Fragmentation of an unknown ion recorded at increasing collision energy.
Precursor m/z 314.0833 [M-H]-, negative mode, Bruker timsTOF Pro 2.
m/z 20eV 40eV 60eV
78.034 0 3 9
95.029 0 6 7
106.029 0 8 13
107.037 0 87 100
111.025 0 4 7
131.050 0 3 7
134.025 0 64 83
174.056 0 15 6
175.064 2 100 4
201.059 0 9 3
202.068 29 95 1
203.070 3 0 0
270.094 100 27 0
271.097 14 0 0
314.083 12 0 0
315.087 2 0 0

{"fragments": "270.094 C16H13FNO2-; 202.068 C12H9FNO-; 175.064 C10H9NO2-; 174.056 C10H8NO2-; 134.025 C7H4NO2-; 106.029 C6H4NO-", "formula": "C17H14FNO4", "smiles": "O=C(O)C1(C(=O)Nc2ccc(Oc3cccc(F)c3)cc2)CC1", "name": "1-{[4-(3-fluorophenoxy)phenyl]carbamoyl}cyclopropane-1-carboxylic acid"}
